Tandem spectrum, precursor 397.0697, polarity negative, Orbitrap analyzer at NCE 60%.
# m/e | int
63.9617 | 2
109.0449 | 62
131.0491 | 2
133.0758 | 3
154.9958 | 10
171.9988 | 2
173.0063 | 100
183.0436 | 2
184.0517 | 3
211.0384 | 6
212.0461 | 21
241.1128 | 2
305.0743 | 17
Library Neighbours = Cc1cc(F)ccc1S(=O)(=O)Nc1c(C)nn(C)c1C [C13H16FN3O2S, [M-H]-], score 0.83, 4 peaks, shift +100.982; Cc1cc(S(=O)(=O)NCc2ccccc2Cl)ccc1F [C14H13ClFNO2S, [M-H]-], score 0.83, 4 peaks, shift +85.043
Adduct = [M-H]-
Neutral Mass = 398.0770
Candidate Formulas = C17H19FN2O4S2 (-0.1 ppm), C11H18F4N2O7S (-0.3 ppm), C15H19ClF3N2O3P (-1.0 ppm), C19H14N2O8 (+4.9 ppm); 118 CHNOPSFCl formulas within 5 ppm
Formula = C17H19FN2O4S2
Smiles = c1c(F)ccc(S(=O)(=O)Nc2cc(N3CCCS3(=O)=O)ccc2C)c1C
